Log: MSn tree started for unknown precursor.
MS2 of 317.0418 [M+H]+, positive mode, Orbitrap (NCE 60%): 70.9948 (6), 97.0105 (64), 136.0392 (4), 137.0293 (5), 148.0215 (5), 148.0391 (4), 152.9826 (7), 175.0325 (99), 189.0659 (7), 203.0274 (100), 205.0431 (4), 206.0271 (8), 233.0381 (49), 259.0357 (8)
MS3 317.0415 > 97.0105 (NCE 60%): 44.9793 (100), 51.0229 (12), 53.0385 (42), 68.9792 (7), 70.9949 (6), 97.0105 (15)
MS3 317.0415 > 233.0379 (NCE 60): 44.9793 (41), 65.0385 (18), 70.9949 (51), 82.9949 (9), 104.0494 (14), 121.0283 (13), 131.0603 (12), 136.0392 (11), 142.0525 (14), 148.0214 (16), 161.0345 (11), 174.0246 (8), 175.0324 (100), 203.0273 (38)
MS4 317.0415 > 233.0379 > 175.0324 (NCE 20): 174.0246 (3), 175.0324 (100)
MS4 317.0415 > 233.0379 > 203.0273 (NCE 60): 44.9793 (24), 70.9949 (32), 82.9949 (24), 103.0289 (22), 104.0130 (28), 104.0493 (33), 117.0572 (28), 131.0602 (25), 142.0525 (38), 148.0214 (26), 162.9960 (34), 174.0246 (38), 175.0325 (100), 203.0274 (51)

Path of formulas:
C15H13N2O2S2+ -(C10H8N2O2S)-> C5H5S+
C15H13N2O2S2+ -(C4H4S)-> C11H9N2O2S+ -(C2H2O2)-> C9H7N2S+
C15H13N2O2S2+ -(C4H4S)-> C11H9N2O2S+ -(CH2O)-> C10H7N2OS+
What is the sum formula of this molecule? C15H12N2O2S2. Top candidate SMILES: c1cc(Cc2csc(Nc3ccc4c(c3)OCO4)n2)cs1.
